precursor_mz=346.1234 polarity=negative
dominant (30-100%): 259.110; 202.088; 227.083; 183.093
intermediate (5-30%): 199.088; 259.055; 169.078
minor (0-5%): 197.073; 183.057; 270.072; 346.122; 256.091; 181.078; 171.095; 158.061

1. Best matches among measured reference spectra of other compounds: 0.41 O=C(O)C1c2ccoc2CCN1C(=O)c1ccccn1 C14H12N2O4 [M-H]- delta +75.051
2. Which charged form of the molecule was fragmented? [M-H]-
3. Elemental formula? C17H21N3O3S
4. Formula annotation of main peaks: 259.055 C13H11N2O2S-, 202.088 C12H12NO2-
5. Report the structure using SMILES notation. CCc1nnc(NC(=O)C2(c3ccccc3OC)CCOCC2)s1
6. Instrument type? Bruker timsTOF Pro 2
7. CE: 40 eV
8. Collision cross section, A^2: 183.9
